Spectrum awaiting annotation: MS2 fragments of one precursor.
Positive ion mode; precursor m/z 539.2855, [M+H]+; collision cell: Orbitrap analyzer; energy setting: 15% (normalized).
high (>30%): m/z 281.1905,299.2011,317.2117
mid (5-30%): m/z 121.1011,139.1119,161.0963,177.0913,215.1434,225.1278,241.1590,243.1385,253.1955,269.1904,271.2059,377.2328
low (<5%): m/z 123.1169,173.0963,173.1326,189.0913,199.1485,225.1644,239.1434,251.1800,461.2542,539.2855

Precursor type [M+H]+; M(neutral) = 539.2855 - 1.0073 = 538.2782 Da.
At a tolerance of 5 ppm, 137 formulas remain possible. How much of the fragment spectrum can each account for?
C23H39N8O5P +0.2 ppm, 100%
C28H42O10 +0.8 ppm, 100%
C29H46O5S2 -0.8 ppm, 100%
C22H35FN10O5 +1.2 ppm, 100%
Result: C28H42O10 (+0.8 ppm, RDBE 8). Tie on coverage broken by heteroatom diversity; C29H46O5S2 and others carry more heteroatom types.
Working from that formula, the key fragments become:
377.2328 C22H33O5+, loss of an anhydrohexose (C6H10O5)
317.2117 C20H29O3+, loss of C8H14O7
299.2011 C20H27O2+, loss of C8H16O8
281.1905 C20H25O+, loss of C8H18O9
271.2059 C19H27O+, loss of C9H16O9
269.1904 C19H25O+, loss of C9H18O9
253.1955 C19H25+, loss of C9H18O10
243.1385 C16H19O2+, loss of C12H24O8
241.1590 C17H21O+, loss of C11H22O9
Annotated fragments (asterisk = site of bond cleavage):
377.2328 *OCC1=CC2C(O)C(C)CC2(OC(C)=O)C(=O)C(C)=CC2C(CC1)C2(C)C
299.2011 *CC1=CC2C(O)C(C)CC2(*)C(=O)C(C)=CC2C(CC1)C2(C)C
What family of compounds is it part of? Prenol lipids / Terpene glycosides
Hence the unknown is C1(COC2OC(CO)C(O)C(O)C2O)=CC2C(O)C(C)CC2(OC(C)=O)C(=O)C(C)=CC2C(CC1)C2(C)C, corresponding to C28H42O10.
